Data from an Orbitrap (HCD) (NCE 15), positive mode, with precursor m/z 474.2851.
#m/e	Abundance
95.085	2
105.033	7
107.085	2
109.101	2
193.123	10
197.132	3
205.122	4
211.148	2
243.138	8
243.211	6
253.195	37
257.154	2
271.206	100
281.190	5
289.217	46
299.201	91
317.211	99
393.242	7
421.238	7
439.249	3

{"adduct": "[M+NH4]+", "formula": "C27H36O6", "fragments": "317.211 C20H29O3+, 299.201 C20H27O2+, 271.206 C19H27O+", "rdbe": "10", "np_class": "Terpenoids / Diterpenoids / Labdane diterpenoids", "smiles": "C(=O)(OC1C(O)C(=C)C(CCC(C)=CCO)C2(C)CCCC(C)(C(=O)O)C12)c1ccccc1", "reported_from": "Scoparia dulcis"}
